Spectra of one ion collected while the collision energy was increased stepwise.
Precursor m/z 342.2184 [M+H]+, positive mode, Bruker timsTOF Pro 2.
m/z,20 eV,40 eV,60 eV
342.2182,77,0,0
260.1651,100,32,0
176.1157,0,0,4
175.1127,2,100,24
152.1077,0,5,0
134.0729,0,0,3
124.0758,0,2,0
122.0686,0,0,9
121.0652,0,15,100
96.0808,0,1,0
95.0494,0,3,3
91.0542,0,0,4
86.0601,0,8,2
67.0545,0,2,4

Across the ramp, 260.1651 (C16H22NO2+) is the base peak at the low end and 121.0652 (C8H9O+) at the high end.
What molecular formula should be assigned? C20H27N3O2. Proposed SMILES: COc1ccc(C2(C(=O)NCCCn3ccnc3C)CCCC2)cc1.
